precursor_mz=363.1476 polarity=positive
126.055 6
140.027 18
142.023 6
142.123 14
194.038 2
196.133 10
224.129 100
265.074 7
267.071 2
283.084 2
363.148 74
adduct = [M+H]+
formula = C19H23ClN2O3
fragments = 265.074 C13H14ClN2O2+; 224.129 C12H18NO3+; 196.133 C11H18NO2+; 142.123 C8H16NO+; 140.027 C7H7ClN+; 126.055 C6H8NO2+
name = 1-(4-chlorophenyl)-4-(octahydro-2H-1,4-benzoxazine-4-carbonyl)pyrrolidin-2-one
smiles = c1cc(N2CC(C(=O)N3CCOC4CCCCC43)CC2=O)ccc1Cl
instrument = Bruker timsTOF Pro 2
collision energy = 20 eV
ccs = 190.2
